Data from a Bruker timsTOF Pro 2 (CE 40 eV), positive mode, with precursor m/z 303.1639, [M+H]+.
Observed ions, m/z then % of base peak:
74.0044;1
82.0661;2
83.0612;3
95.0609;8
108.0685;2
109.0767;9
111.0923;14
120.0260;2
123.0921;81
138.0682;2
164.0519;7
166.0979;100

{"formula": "C13H20F2N4O2", "name": "2-(difluoromethyl)-N-[(3-ethyl-1-methyl-1H-pyrazol-4-yl)methyl]morpholine-4-carboxamide", "smiles": "CCc1nn(C)cc1CNC(=O)N1CCOC(C(F)F)C1"}
